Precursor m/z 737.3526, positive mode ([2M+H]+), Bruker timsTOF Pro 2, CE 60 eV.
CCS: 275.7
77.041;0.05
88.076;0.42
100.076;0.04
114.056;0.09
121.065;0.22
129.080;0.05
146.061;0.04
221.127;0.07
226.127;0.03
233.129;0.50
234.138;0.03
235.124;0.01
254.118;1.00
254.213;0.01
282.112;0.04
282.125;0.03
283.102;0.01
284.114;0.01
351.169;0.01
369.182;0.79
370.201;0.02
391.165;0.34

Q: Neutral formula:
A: C21H24N2O4
Q: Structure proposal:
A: Cc1cccc(OCC(=O)Nc2ccc(CC(=O)N3CCOCC3)cc2)c1
Q: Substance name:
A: 2-(3-methylphenoxy)-N-{4-[2-(morpholin-4-yl)-2-oxoethyl]phenyl}acetamide
